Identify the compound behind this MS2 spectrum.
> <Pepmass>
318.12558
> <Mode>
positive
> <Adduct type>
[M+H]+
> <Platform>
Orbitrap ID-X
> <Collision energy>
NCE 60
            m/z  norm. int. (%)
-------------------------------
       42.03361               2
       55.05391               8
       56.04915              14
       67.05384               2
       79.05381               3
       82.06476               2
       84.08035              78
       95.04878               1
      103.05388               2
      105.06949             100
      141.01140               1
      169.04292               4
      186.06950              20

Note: [M+H]+ assumed; M = 318.12558 - 1.0073 = 317.1183 Da.
Mass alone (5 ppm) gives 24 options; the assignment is C16H19N3O2S, error -4.7 ppm, RDBE 9.
What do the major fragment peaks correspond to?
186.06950 C7H12N3OS+, loss of C9H8O
105.06949 C8H9+, loss of C8H11N3O2S
84.08035 C5H10N+, loss of C11H10N2O2S; tetrahydropyridinium (piperidine type)
56.04915 C3H6N+, loss of C13H14N2O2S
55.05391 C4H7+, loss of C12H13N3O2S
Cleavage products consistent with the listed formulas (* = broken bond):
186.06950 *N1CCC(Oc2nncs2)CC1
105.06949 *Cc1cccc(C)c1
84.08035 *C1CCN(*)CC1
Correct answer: Cc1cccc(CC(=O)N2CCC(Oc3nncs3)CC2)c1 with formula C16H19N3O2S
